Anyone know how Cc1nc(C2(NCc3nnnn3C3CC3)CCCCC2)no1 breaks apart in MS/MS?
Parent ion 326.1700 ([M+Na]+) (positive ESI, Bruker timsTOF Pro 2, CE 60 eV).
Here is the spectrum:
69.0451:11[C3H5N2+] 77.0401:9[C6H5+] 79.0542:70[C6H7+] 81.0698:100[C6H9+] 82.0676:9 91.0528:9 93.0584:12 110.0964:21[C7H12N+]
CCS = 179.3
